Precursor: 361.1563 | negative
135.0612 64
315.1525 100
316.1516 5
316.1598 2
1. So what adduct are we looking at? [M+HCOO]-
2. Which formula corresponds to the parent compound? C18H21FN2O2
3. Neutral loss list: CH2O2 (formic acid from the adduct) to 315.1525
4. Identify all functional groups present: amide; lactam; benzene ring; aryl fluoride
5. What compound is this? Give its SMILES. O=C(CC=Cc1cccc(F)c1)NCC1CC(=O)N(C2CC2)C1
6. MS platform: Bruker timsTOF Pro 2
7. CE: 20/40 eV combined
8. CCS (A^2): 187.8
